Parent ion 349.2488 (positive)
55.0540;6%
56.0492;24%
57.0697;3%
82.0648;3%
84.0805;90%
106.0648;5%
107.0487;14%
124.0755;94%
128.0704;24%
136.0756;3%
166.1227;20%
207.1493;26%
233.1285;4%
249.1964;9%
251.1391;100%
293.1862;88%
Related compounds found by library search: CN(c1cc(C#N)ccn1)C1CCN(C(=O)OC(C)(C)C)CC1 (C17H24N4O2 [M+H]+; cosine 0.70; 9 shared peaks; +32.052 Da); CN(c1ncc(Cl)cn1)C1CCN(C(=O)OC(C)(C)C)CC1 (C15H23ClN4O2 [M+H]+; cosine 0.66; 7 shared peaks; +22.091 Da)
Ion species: [M+H]+
Anyone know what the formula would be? C20H32N2O3
Assigned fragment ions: 251.1391 C13H19N2O3+; 124.0755 C7H10NO+; 84.0805 C5H10N+
Notable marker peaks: 84.0805 = tetrahydropyridinium (piperidine type)
What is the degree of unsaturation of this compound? 6
Moieties: aniline nitrogen, carbamate, benzene ring, piperidine
Inferred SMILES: Cc1cc(N)c(OC(C)C)cc1C1CCN(C(=O)OC(C)(C)C)CC1
Instrument: Orbitrap ID-X
Energy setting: NCE 20/30/60 merged
